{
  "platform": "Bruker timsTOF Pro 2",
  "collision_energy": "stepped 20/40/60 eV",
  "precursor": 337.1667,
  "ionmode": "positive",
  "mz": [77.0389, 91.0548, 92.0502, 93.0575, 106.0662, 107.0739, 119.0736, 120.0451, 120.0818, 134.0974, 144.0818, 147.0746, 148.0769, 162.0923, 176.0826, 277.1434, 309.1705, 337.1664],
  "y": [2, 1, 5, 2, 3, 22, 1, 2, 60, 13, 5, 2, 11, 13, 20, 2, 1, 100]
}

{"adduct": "[M+H]+", "candidate_formulas": "C19H20N4O2 (+2.4 ppm), C13H22F2N4O4 (-4.4 ppm), C10H23F3N4O5 (-7.8 ppm), C17H19F3N4 (+9.6 ppm); 43 CHNOPSFCl formulas within 10 ppm", "formula": "C19H20N4O2", "diagnostic_ions": "77.0389 = phenyl", "smiles": "n1cn(C)nc1-c1ccc(OC(=O)c2ccc(C)nc2C(C)C)cc1"}
